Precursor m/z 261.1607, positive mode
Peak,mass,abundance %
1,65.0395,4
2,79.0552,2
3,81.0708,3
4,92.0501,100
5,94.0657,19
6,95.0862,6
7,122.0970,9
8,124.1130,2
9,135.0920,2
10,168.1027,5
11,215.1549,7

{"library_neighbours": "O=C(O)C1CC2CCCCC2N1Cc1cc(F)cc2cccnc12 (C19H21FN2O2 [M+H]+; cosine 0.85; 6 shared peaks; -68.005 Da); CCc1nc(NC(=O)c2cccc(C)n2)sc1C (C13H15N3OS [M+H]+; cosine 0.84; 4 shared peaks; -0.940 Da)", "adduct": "[M+H]+", "formula": "C15H20N2O2", "fragments": "122.0970 C8H12N+; 94.0657 C6H8N+; 92.0501 C6H6N+", "name": "1-[(pyridin-3-yl)methyl]-octahydro-1H-indole-2-carboxylic acid", "smiles": "O=C(O)C1CC2CCCCC2N1Cc1cccnc1", "instrument": "Bruker timsTOF Pro 2", "collision_energy": "40 eV", "ccs": "158.1"}
